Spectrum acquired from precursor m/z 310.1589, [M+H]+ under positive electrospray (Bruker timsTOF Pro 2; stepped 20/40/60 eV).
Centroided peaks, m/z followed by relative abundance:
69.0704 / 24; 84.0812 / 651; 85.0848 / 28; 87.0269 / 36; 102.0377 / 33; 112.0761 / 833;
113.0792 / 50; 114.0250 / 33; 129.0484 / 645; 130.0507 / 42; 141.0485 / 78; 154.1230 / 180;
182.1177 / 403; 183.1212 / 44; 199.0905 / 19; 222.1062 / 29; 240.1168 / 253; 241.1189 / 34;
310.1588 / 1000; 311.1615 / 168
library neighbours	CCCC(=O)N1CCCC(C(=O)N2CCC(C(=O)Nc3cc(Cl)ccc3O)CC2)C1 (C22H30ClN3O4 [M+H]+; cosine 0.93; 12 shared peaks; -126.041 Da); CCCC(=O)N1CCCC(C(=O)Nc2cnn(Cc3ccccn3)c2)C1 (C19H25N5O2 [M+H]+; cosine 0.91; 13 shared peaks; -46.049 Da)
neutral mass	309.1511
formula	C15H23N3O2S
groups	amide, piperidine, thiazole
smiles	CCCC(=O)N1CCCC(C(=O)Nc2ncc(CC)s2)C1
